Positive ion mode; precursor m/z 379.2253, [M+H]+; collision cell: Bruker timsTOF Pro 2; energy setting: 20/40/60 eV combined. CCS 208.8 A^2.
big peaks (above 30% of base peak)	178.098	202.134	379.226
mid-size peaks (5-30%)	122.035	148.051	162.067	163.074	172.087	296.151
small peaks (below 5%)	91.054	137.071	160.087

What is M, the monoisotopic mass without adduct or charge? 378.2168. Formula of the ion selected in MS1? C21H27N6O+. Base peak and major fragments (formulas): 202.134 C12H16N3+; 178.098 C9H12N3O+; 162.067 C8H8N3O+; 160.087 C9H10N3+; 122.035 C5H4N3O+. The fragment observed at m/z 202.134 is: C12H16N3+. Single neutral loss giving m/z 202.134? C9H11N3O. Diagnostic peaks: 91.054 = benzyl/tropylium. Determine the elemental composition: C21H26N6O. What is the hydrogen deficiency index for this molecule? 12. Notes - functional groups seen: amide; benzene ring; pyrimidine. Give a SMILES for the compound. Cc1nc(C(=O)Nc2cnc(C(C)(C)C)nc2)nn1-c1ccccc1C(C)C. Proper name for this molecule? N-(2-tert-butylpyrimidin-5-yl)-5-methyl-1-[2-(propan-2-yl)phenyl]-1H-1,2,4-triazole-3-carboxamide.
